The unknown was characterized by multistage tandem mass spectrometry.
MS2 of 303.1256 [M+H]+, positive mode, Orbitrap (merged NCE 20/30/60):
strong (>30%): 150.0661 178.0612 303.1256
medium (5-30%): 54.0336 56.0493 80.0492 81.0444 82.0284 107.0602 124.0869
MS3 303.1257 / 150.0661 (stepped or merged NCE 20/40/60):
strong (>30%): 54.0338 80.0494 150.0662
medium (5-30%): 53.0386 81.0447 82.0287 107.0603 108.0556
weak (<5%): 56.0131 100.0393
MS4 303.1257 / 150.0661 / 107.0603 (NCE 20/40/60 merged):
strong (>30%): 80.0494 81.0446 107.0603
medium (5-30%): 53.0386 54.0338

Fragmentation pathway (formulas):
C15H16FN4O2+, minus C8H8FNO gives C7H8N3O+, minus CHNO gives C6H7N2+
{"formula": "C15H15FN4O2", "smiles": "Cc1ccc(F)c(N2C(=O)NC(C)(Cn3cccn3)C2=O)c1"}
